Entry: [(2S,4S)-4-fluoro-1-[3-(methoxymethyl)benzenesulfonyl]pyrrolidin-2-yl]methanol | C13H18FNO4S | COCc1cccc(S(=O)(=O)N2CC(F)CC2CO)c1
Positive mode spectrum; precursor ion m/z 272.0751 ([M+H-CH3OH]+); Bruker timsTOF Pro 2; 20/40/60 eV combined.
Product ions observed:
(91.0545,100)[C7H7+] (155.0166,88)[C7H7O2S+] (89.0388,71)[C7H5+] (272.0755,61)[C12H15FNO3S+] (80.0498,50)[C5H6N+] (90.0461,42)[C7H6+] (173.0071,39) (107.0495,21)[C7H7O+] (100.0559,19)[C5H7FN+] (116.0507,13)[C5H7FNO+] (65.0390,12)[C5H5+] (109.0451,12) (171.0105,10)[C7H7O3S+] (68.0500,9)[C4H6N+] (77.0388,7)[C6H5+] (83.0296,7)[C5H4F+] (254.0650,7)[C12H13FNO2S+] (157.0127,5) (139.0206,3)[C7H7OS+] (206.0979,3)
CCS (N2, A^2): 154.1
